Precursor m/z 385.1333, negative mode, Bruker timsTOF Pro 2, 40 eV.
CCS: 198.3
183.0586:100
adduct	[M-H]-
neutral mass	386.1397
formula	C21H23ClN2O3
rdbe	11
smiles	c1(C)cc(OCC(=O)N2c3ccccc3CC2C(N)=O)c(C(C)C)cc1Cl
